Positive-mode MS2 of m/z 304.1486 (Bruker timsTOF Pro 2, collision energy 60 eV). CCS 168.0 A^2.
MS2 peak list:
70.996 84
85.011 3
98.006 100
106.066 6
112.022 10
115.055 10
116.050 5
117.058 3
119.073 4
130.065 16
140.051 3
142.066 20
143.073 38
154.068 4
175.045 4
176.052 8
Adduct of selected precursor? [M+H]+
Formula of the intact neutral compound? C16H21N3OS
Give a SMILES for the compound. CC(C)(C)c1nc(CNc2ccc(CC(N)=O)cc2)cs1
